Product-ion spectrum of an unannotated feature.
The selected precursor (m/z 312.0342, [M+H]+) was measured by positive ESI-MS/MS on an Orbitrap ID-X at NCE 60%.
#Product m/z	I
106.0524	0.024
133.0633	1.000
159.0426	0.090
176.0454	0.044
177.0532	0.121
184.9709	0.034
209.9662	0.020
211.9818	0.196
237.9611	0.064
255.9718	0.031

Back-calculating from [M+H]+, 312.0342 - 1.0073 yields a neutral mass of 311.0269 Da.
Allowing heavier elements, C12H14BrN3O2 fits at 0.0 ppm (RDBE 7).
What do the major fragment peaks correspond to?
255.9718 C8H7BrN3O2+, loss of butene (C4H8)
237.9611 C8H5BrN3O+, loss of C4H10O
211.9818 C7H7BrN3+, loss of a Boc group, as isobutene + CO2 (C5H8O2)
177.0532 C8H7N3O2+, loss of C4H8Br
176.0454 C8H6N3O2+, loss of C4H9Br
159.0426 C8H5N3O+, loss of C4H10BrO
133.0633 C7H7N3+, loss of C5H8BrO2
Each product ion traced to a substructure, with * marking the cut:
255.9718 *OC(=O)Nc1cc2cn[nH]c2cc1Br
237.9611 *C(=O)Nc1cc2cn[nH]c2cc1Br
211.9818 *Nc1cc2cn[nH]c2cc1Br
177.0532 *OC(=O)Nc1cc2cn[nH]c2cc1*
Record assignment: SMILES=CC(C)(C)OC(=O)Nc1cc2cn[nH]c2cc1Br; formula=C12H14BrN3O2
